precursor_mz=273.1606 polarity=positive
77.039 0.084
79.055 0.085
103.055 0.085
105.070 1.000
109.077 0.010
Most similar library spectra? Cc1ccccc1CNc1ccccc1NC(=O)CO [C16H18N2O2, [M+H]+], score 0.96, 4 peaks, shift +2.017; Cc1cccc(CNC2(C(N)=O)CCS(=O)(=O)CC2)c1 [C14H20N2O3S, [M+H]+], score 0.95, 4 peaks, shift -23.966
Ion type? [M+H]+
Formulas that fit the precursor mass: C13H21FN2O3 (-1.1 ppm), C14H25O3P (-3.0 ppm), C16H20N2O2 (+3.1 ppm), C13H24N2O2S (-9.3 ppm); 14 CHNOPSFCl formulas within 10 ppm
Formula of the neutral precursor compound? C16H20N2O2
Fragmentation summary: 105.070 C8H9+; 103.055 C8H7+; 79.055 C6H7+; 77.039 C6H5+
Structurally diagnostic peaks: 77.039 = phenyl
Substructure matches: carboxylic acid; benzene ring; pyrazole
Proposed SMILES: c1cc(C)ccc1Cn1nc(C)c(CCC(=O)O)c1C
MS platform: Bruker timsTOF Pro 2
Which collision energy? 40 eV
Collision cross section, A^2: 164.4
